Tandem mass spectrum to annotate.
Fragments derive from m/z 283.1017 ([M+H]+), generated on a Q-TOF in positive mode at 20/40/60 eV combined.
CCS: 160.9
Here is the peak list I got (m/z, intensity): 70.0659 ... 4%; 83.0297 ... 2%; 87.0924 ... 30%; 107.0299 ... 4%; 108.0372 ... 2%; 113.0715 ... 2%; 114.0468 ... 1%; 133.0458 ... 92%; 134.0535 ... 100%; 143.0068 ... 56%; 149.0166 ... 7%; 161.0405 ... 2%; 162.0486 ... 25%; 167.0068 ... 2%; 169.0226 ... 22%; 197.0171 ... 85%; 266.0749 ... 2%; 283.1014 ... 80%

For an [M+H]+ ion, the uncharged species has mass 283.1017 - 1.0073 = 282.0944 Da.
formula_candidates=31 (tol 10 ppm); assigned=C14H16ClFN2O; error=+3.2 ppm; rdbe=7
Reading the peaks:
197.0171 C10H7ClFO+, loss of C4H10N2
169.0226 C9H7ClF+, loss of C5H10N2O
143.0068 C7H5ClF+, loss of C7H12N2O
134.0535 C9H7F+, loss of C5H10ClN2O
133.0458 C9H6F+, loss of C5H11ClN2O
107.0299 C7H4F+, loss of C7H13ClN2O
87.0924 C4H11N2+, loss of C10H6ClFO
Structure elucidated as NC1CCN(C(=O)C2CC2c2c(F)cccc2Cl)C1; its formula is C14H16ClFN2O.
